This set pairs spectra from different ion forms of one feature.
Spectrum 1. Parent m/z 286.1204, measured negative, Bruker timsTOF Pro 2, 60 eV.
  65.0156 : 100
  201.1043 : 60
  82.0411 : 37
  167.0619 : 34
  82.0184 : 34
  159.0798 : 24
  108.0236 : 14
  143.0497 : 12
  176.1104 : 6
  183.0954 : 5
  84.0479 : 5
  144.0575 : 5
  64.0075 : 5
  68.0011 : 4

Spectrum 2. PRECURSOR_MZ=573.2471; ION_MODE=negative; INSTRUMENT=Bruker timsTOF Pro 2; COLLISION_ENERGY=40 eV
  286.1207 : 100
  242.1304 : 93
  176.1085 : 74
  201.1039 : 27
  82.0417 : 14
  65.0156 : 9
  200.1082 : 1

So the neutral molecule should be 287.1277 from 286.1204 as [M-H]-; 287.1272 from 573.2471 as [2M-H]-.
{"formula": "C15H17N3O3", "fragments": "from the [2M-H]- precursor, 286.1207 C15H16N3O3-, 242.1304 C14H16N3O-, 176.1085 C11H14NO-, 82.0417 C3H4N3-, 65.0156 C3HN2-", "smiles": "Cc1ccccc1C(C)CC(=O)Nc1cc(C(=O)O)n[nH]1"}
